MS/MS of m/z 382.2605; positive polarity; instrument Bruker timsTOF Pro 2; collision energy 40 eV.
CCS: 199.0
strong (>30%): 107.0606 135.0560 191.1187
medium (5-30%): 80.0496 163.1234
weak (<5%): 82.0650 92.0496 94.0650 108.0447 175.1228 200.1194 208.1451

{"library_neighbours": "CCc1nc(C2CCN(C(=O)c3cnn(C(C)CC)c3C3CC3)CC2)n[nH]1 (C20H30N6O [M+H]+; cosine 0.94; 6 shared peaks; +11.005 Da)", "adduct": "[M+H]+", "neutral_mass": "381.2529", "candidate_formulas": "C22H31N5O (+1.0 ppm), C22H39NS2 (+2.2 ppm), C14H35N7O3S (+2.7 ppm), C22H36FNOS (+8.0 ppm); 23 CHNOPSFCl formulas within 10 ppm", "formula": "C22H31N5O", "fragments": "191.1187 C11H15N2O+; 135.0560 C7H7N2O+; 107.0606 C6H7N2+", "groups": "amide, tertiary amine, pyridine, piperidine, pyrazole", "smiles": "CCC(C)n1ncc(C(=O)NC2CCN(Cc3cccnc3)CC2)c1C1CC1", "name": "1-(butan-2-yl)-5-cyclopropyl-N-{1-[(pyridin-3-yl)methyl]piperidin-4-yl}-1H-pyrazole-4-carboxamide"}
